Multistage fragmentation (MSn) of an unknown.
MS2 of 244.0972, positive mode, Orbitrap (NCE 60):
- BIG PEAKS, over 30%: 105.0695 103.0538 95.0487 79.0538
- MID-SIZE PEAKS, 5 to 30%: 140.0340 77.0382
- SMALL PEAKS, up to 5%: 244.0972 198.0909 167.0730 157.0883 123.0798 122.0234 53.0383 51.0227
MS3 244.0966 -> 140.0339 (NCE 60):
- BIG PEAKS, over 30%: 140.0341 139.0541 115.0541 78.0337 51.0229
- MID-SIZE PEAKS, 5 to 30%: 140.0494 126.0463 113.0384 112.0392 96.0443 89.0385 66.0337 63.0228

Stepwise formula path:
C14H14NO3+ -(C8H8)-> C6H6NO3+
adduct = [M+H]+
formula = C14H13NO3
smiles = Cc1ccc(-n2cc(C(=O)O)ccc2=O)cc1C
name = 1-(3,4-dimethylphenyl)-6-oxo-1,6-dihydropyridine-3-carboxylic acid
